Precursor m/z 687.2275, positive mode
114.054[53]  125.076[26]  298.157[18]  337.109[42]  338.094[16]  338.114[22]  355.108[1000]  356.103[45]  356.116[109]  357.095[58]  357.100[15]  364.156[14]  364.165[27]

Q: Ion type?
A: [2M+Na]+
Q: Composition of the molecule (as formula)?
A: C17H20N2O3S
Q: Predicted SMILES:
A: COC1CCN(C(=O)C23CCC(=O)N2c2ccccc2S3)CC1
Q: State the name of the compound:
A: 6-(4-methoxypiperidine-1-carbonyl)-7-thia-2-azatricyclo[6.4.0.0,2,6]dodeca-1(12),8,10-trien-3-one
Q: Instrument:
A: Bruker timsTOF Pro 2
Q: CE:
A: 60 eV
Q: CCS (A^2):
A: 253.1
